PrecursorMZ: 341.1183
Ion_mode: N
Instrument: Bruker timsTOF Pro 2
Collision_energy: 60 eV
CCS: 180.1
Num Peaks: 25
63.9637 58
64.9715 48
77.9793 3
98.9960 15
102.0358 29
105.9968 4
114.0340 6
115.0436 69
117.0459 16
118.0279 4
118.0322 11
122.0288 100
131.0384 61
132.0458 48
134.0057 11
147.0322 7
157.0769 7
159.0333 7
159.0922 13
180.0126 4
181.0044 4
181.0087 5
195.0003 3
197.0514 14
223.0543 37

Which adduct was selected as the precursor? [M-H]-. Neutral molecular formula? C15H22N2O5S. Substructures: ester, amide, sulfonamide, benzene ring. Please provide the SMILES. CC(C)NS(=O)(=O)c1cccc(C(=O)NCC(=O)OC(C)C)c1. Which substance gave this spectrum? propan-2-yl 2-({3-[(propan-2-yl)sulfamoyl]phenyl}formamido)acetate.
